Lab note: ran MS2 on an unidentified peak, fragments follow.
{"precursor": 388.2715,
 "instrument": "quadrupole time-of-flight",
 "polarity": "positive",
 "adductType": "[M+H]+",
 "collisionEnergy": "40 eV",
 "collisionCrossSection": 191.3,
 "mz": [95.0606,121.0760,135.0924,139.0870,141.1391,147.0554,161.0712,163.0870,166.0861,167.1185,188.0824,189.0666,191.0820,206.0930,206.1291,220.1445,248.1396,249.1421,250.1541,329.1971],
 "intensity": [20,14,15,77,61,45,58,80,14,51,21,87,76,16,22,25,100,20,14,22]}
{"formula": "C21H33N5O2", "smiles": "CCCN1C(=O)CCC(C(=O)N2C3CCC2CN(C)CC3)C1c1cncn1C"}
